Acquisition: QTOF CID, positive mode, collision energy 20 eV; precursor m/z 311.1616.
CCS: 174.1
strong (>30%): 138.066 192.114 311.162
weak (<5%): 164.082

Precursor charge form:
[M+H]+
If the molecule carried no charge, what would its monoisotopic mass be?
310.1542
Formula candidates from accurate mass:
C16H18N6O (+0.4 ppm), C16H26N2S2 (+1.9 ppm), C15H31ClS2 (-4.0 ppm); 30 CHNOPSFCl formulas within 10 ppm
Suggest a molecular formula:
C16H18N6O
Precursor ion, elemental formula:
C16H19N6O+
m/z 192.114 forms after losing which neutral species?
C6H5N3
Best-matching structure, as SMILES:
Cn1ccnc(N2CCC(Nc3ccc(C#N)cn3)CC2)c1=O
